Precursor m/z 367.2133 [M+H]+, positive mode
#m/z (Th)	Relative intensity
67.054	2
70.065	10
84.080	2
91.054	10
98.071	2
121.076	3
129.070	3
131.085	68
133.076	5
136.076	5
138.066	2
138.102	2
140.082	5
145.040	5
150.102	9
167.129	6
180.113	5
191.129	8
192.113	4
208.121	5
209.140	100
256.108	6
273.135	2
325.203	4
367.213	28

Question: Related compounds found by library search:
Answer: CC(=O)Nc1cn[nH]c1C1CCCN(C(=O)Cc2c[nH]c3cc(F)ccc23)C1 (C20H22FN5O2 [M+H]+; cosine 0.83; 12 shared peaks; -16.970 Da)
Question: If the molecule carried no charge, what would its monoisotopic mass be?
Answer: 366.2056
Question: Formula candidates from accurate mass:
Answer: C13H28ClFN8O (+0.4 ppm), C21H26N4O2 (+1.2 ppm), C17H31FO7 (+1.8 ppm), C20H31ClN2O2 (-3.8 ppm); 21 CHNOPSFCl formulas within 5 ppm
Question: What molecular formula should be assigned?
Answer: C21H26N4O2
Question: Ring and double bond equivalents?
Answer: 11
Question: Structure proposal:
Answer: CC(=O)Nc1cn[nH]c1C1CCCN(C(=O)C2CCCc3ccccc32)C1
Question: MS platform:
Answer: Orbitrap ID-X
Question: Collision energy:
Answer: NCE 20/30/60 merged
